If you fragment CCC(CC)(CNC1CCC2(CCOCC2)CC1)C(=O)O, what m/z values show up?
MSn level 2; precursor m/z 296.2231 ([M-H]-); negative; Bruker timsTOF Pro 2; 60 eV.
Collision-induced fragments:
(166.1237,999), (164.1079,340), (149.1063,58), (148.0866,72), (138.0923,692), (136.0769,336), (97.0661,97), (95.0510,218)
Ion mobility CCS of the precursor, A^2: 181.6
